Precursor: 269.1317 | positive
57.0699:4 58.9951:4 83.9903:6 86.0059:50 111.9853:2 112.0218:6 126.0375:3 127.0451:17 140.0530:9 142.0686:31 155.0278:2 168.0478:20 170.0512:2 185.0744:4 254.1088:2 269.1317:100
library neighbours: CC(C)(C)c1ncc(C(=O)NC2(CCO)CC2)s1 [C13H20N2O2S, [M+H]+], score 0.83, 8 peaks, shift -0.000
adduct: [M+H]+
neutral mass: 268.1245
formula: C13H20N2O2S
fragments: 185.0744 C8H13N2OS+; 168.0478 C8H10NOS+; 142.0686 C7H12NS+; 140.0530 C7H10NS+; 127.0451 C6H9NS+; 86.0059 C3H4NS+; 83.9903 C3H2NS+; 57.0699 C4H9+
diagnostic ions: 57.0699 = butyl cation
groups: amide; thiazole
smiles: s1c(C(=O)NCC2CCCO2)cnc1C(C)(C)C
instrument: Orbitrap ID-X
collision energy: stepped or merged NCE 20/45/60
